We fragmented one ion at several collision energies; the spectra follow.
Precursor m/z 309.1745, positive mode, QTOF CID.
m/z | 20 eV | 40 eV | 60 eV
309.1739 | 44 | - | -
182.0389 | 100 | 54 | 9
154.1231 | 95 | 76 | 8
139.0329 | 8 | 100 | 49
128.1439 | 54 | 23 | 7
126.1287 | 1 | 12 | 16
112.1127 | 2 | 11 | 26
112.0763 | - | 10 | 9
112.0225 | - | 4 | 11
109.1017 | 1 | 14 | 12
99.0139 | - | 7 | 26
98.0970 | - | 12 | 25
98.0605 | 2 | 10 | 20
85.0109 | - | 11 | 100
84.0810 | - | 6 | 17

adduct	[M+H]+
formula	C15H24N4OS
smiles	CC(C)C1CCCCN1C(=O)NCc1nnc(C2CC2)s1
